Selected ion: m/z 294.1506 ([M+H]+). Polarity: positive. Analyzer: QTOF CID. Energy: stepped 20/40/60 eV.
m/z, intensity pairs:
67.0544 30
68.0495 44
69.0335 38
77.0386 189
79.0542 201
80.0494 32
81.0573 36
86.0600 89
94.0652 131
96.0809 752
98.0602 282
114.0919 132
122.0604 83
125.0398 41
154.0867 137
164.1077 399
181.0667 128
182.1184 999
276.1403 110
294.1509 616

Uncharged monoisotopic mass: 293.1427. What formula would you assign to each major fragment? 181.0667 C10H10FO2+; 154.0867 C8H12NO2+; 114.0919 C6H12NO+; 98.0602 C5H8NO+; 96.0809 C6H10N+; 94.0652 C6H8N+; 79.0542 C6H7+; 77.0386 C6H5+. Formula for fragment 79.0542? C6H7+. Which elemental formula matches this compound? C16H20FNO3. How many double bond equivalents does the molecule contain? 7. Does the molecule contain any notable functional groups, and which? amide; alcohol; benzene ring; pyrrolidine; aryl fluoride. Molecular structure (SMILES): O=C(CCCOc1ccccc1F)N1CC(O)C2(CC2)C1.
